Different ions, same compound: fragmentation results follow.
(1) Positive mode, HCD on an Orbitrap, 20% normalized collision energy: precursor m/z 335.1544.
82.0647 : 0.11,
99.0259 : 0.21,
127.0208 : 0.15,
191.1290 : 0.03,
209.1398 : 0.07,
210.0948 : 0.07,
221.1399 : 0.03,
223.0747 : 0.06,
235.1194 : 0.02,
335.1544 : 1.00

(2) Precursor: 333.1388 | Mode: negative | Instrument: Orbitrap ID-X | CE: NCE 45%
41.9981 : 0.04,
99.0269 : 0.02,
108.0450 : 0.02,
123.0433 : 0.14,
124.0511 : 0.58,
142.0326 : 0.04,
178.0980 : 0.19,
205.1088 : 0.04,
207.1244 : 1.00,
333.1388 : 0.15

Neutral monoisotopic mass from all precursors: 334.1471 from 335.1544 as [M+H]+, 334.1461 from 333.1388 as [M-H]-.
Q: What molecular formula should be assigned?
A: C16H22N4O2S
Q: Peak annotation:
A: from the [M-H]- precursor, 207.1244 C10H15N4O-, 205.1088 C10H13N4O-, 178.0980 C9H12N3O-, 124.0511 C5H6N3O-, 123.0433 C5H5N3O-
Q: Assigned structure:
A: c1(=O)[nH]c(C2CC2)nn1C1CCN(C(=O)C23CSC(C2)C3)CC1
